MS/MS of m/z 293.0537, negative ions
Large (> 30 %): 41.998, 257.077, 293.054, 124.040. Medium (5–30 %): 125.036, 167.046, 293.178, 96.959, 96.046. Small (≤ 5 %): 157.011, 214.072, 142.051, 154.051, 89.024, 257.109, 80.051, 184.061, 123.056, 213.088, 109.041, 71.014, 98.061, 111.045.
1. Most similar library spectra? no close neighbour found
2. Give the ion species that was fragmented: [M+Cl]-
3. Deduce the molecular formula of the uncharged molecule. C10H14N2O6
4. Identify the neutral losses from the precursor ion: ClH (hydrogen chloride) to 257.077
5. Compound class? Pyrimidine nucleosides
6. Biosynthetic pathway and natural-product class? Carbohydrates > Nucleosides > Pyrimidine nucleos(t)ides
7. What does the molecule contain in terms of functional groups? alcohol, pyrimidine
8. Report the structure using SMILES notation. Cc1cn(C2OC(CO)C(O)C2O)c(=O)[nH]c1=O
9. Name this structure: 5-Methyluridine
10. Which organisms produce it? Ctenodiscus crispatus
11. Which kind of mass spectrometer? Orbitrap ID-X, MSn scans merged into one pseudo-MS2
12. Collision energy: merged NCE 15/20/40/60
